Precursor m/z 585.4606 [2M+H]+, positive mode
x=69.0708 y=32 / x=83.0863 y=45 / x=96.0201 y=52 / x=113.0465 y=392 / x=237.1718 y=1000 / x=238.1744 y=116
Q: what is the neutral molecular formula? C16H28N4O. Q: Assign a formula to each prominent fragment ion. 237.1718 C12H21N4O+, 113.0465 C3H5N4O+, 96.0201 C3H2N3O+. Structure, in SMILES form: CC1(CNC(=O)c2ncn(C(C)(C)C)n2)CCCCCC1. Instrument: Bruker timsTOF Pro 2. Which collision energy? 60 eV. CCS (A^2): 269.5.
